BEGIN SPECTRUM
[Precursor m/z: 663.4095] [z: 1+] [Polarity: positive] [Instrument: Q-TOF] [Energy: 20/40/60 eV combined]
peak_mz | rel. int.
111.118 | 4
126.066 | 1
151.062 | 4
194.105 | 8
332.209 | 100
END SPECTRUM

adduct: [2M+H]+
formula: C17H25N5O2
fragments: 332.209 C17H26N5O2+; 194.105 C8H12N5O+; 151.062 C6H7N4O+; 111.118 C8H15+
groups: amide
name: N,3,5-trimethyl-N-({7-methyl-8-oxo-7H,8H-[1,2,4]triazolo[4,3-a]pyrazin-3-yl}methyl)cyclohexane-1-carboxamide
smiles: CC1CC(C)CC(C(=O)N(C)Cc2nnc3c(=O)n(C)ccn23)C1
